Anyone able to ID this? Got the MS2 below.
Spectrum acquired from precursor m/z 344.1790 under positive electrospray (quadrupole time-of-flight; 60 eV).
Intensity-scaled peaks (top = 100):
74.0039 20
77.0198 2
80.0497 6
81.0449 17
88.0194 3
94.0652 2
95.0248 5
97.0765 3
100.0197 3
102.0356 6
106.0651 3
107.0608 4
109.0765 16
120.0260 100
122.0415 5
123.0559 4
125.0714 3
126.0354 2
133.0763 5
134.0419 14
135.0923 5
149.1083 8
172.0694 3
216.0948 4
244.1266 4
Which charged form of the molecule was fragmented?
[M+H]+
What's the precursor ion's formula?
C16H24F2N3O3+
Formula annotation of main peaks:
120.0260 C4H4F2NO+, 109.0765 C6H9N2+, 81.0449 C4H5N2+
State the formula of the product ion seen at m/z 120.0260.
C4H4F2NO+
Neutral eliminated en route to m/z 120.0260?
C12H20N2O2
Which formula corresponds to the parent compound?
C16H23F2N3O3
List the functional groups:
amide, pyrazole
Name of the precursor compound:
rac-4-[(2R,3R)-2-(1-ethyl-1H-pyrazol-4-yl)oxane-3-carbonyl]-6,6-difluoro-1,4-oxazepane
Canonical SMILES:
C1CCOC(c2cnn(CC)c2)C1C(=O)N1CCOCC(F)(F)C1
